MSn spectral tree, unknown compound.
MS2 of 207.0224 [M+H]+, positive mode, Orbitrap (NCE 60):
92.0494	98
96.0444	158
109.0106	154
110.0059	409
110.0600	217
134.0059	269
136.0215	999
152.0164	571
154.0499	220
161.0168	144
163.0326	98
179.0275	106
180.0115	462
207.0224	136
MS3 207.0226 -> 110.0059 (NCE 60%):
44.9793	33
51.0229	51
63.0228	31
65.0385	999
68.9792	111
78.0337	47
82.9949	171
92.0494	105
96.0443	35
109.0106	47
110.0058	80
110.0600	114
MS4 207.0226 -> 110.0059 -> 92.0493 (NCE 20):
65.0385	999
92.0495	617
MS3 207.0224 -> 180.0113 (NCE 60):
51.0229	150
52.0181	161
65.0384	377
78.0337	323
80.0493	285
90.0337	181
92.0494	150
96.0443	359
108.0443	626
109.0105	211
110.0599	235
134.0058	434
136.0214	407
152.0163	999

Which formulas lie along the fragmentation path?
C9H7N2O2S+ -(CHN)-> C8H6NO2S+
Q: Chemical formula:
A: C9H6N2O2S
Q: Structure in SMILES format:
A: O=C(O)c1ccc(-c2cscn2)nc1
